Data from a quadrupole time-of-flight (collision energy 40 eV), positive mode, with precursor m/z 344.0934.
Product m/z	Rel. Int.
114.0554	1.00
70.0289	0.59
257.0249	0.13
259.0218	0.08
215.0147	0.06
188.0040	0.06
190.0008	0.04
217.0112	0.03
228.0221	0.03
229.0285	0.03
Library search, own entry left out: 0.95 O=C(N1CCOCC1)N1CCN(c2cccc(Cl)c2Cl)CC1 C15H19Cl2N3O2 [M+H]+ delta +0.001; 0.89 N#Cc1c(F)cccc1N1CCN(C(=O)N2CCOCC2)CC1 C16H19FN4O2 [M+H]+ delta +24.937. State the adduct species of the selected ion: [M+H]+. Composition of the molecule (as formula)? C15H19Cl2N3O2. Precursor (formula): C15H20Cl2N3O2+. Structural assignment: O=C(N1CCOCC1)N1CCN(c2cc(Cl)ccc2Cl)CC1.
